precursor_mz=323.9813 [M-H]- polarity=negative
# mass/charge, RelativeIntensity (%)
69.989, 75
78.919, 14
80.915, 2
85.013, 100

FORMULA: C12H12BrN3OS
FRAGMENTS: 78.919 Br-
DIAGNOSTIC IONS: 78.919 = bromide
RDBE: 8
SMILES: CCc1nnsc1C(=O)Nc1ccc(Br)c(C)c1
INSTRUMENT: Bruker timsTOF Pro 2
COLLISION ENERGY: 60 eV
CCS: 166.0
